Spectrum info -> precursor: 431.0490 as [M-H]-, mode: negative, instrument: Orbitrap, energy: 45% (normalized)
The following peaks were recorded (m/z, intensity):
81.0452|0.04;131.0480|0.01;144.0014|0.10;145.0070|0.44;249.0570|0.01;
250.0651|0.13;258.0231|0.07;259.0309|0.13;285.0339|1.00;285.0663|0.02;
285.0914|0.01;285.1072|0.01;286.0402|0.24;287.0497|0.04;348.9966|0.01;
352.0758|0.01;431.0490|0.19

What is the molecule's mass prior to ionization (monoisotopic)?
432.0572
Molecular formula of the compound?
C18H14ClFN6O2S
For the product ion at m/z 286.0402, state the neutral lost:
C6H5ClFN
Assigned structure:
Cn1cc(S(=O)(=O)Nc2nc3ccccc3nc2Nc2ccc(F)c(Cl)c2)cn1
